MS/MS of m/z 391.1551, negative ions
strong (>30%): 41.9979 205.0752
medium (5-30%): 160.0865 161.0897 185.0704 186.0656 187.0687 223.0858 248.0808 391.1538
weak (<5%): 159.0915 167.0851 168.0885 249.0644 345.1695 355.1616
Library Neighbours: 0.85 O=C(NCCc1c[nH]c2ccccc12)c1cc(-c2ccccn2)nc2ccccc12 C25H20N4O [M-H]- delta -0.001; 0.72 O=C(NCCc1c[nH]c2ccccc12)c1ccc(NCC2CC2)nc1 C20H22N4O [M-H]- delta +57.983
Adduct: [M-H]-
Formula: C25H20N4O
Smiles: c1cccc2nc(-c3cccnc3)cc(C(=O)NCCc3c[nH]c4ccccc34)c12
Instrument: Orbitrap ID-X
Collision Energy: NCE 30%
